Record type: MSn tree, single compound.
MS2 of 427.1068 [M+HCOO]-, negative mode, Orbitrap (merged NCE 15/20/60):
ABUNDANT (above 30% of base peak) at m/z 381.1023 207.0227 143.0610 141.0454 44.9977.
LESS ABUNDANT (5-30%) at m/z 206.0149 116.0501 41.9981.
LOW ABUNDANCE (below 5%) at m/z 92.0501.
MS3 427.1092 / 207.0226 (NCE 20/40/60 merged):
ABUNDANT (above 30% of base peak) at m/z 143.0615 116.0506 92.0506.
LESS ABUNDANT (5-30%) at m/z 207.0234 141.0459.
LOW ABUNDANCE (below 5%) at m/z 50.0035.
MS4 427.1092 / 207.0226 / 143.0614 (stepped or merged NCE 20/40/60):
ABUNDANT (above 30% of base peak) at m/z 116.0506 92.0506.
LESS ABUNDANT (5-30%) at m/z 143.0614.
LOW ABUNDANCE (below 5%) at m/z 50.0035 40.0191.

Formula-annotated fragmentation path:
C20H19N4O5S-, minus C11H12N2O3 gives C9H7N2O2S-, minus O2S gives C9H7N2-
- Formula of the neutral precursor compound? C19H18N4O3S
- What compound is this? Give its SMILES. NC(=O)C1CCN(S(=O)(=O)c2cnn(-c3ccccc3)c2)c2ccccc21
